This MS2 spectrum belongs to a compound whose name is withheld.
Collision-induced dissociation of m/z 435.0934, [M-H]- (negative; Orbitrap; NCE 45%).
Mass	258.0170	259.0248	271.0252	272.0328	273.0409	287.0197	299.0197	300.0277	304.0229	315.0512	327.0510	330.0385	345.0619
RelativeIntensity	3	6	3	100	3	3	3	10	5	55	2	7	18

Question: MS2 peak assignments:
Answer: 345.0619 C17H13O8-; 330.0385 C16H10O8-; 315.0512 C16H11O7-; 300.0277 C15H8O7-; 273.0409 C14H9O6-; 272.0328 C14H8O6-; 271.0252 C14H7O6-; 259.0248 C13H7O6-
Question: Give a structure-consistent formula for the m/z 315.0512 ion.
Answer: C16H11O7-
Question: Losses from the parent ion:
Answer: C6H10O5 (an anhydrohexose) to 273.0409
Question: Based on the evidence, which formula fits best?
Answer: C20H20O11
Question: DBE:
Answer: 11
Question: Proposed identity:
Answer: 7-O-Methylmangiferin
Question: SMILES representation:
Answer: COc1cc2c(=O)c3c(O)c(C4OC(CO)C(O)C(O)C4O)c(O)cc3oc2cc1O
